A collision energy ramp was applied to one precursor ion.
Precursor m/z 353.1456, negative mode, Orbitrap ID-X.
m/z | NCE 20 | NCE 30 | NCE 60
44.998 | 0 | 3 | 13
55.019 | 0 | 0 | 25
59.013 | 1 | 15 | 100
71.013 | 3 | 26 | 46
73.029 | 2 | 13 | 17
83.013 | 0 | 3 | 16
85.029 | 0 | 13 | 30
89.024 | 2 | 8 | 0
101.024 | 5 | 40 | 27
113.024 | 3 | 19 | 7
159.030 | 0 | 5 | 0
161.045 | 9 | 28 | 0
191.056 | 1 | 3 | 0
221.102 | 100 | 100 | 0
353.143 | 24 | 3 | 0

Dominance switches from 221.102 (C9H17O6-) to 59.013 (C2H3O2-) across the collision energy range.
adduct	[M-H]-
fragments	221.102 C9H17O6-; 161.045 C6H9O5-; 113.024 C5H5O3-; 101.024 C4H5O3-; 85.029 C4H5O2-; 83.013 C4H3O2-; 73.029 C3H5O2-; 71.013 C3H3O2-
formula	C14H26O10
smiles	CCCOC1OC(CO)C(O)C(O)C1OC1OCC(O)C(O)C1O
